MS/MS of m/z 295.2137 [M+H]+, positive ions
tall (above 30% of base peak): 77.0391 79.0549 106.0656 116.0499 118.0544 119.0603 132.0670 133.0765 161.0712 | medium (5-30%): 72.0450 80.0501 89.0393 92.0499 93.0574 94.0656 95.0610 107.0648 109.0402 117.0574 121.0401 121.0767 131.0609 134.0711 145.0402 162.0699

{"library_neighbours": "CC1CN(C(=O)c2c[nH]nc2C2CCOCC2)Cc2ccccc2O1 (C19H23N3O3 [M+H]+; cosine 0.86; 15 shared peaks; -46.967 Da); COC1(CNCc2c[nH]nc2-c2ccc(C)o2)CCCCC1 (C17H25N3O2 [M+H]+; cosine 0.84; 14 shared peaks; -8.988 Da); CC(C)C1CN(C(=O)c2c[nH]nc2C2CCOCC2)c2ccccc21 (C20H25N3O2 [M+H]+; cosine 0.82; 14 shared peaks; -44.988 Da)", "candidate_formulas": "C15H26N4O2 (+2.9 ppm), C14H31ClN2O2 (-3.3 ppm), C10H27ClN8 (+5.8 ppm), C14H30O6 (+7.4 ppm); 10 CHNOPSFCl formulas within 10 ppm", "formula": "C15H26N4O2", "fragments": "161.0712 C9H9N2O+; 133.0765 C8H9N2+; 118.0544 C7H6N2+; 106.0656 C7H8N+; 79.0549 C6H7+", "smiles": "CCC(O)CN1CCCC(c2n[nH]cc2C(=O)N(C)C)C1", "instrument": "Bruker timsTOF Pro 2", "collision_energy": "60 eV", "ccs": "171.2"}
